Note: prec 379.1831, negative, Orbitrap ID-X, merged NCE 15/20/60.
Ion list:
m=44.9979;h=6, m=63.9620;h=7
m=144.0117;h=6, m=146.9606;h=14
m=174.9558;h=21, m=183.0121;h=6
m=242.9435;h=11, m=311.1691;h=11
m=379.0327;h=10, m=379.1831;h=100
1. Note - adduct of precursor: [M+Cl]-
2. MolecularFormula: C17H32N2O3S
3. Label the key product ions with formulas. 63.9620 O2S-
4. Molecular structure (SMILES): C(CCC)C1CCC(CNC(=O)NCC2CCS(=O)(=O)C2)CC1
